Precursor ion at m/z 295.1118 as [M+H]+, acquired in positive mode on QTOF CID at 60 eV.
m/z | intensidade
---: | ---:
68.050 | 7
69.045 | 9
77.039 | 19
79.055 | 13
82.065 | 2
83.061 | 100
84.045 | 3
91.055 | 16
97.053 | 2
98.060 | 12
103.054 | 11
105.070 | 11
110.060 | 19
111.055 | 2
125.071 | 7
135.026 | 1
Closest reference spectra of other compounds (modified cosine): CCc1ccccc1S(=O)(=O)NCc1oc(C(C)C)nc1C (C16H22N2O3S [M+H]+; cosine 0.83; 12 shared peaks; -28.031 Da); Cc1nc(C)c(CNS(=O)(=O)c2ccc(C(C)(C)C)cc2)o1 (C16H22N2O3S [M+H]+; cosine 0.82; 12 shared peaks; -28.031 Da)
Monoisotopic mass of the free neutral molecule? 294.1038
Candidate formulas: C14H18N2O3S (+2.4 ppm), C16H16F2O3 (-7.6 ppm), C16H19ClO3 (+7.7 ppm); 38 CHNOPSFCl formulas within 10 ppm
Which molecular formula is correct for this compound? C14H18N2O3S
Key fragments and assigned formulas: 110.060 C6H8NO+, 105.070 C8H9+, 103.054 C8H7+, 98.060 C5H8NO+, 91.055 C7H7+, 83.061 C4H7N2+, 79.055 C6H7+, 77.039 C6H5+
Notable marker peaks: 91.055 = benzyl/tropylium, 77.039 = phenyl
Canonical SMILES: CCc1ccccc1S(=O)(=O)NCc1oc(C)nc1C
